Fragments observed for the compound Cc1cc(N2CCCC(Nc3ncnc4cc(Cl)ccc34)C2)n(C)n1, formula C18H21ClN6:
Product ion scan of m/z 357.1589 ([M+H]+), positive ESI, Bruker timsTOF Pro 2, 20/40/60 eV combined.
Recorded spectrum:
strong (>30%): 178.1344 357.1596
medium (5-30%): 109.0767 110.0721 122.0717 124.0875 150.1030 204.0325 246.0796
Collision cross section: 184.5
